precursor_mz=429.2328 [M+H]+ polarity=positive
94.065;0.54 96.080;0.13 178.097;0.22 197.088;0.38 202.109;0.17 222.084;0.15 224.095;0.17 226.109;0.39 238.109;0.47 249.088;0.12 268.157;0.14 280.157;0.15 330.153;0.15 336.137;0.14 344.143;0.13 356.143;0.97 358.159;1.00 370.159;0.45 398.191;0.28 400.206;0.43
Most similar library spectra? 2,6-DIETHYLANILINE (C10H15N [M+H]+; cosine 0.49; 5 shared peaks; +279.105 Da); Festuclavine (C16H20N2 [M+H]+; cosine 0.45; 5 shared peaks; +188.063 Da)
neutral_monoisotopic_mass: 428.2248
Elemental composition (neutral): C21H26F2N8
Present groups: secondary amine; pyridine; pyrrolidine; pyrazole; pyrimidine
Which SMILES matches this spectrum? CC(C)n1ncc2cnc(Nc3cc(C4CCNC4)nc(N4CCC(F)(F)C4)n3)cc21
Instrument: Orbitrap ID-X
Collision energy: 60% (normalized)
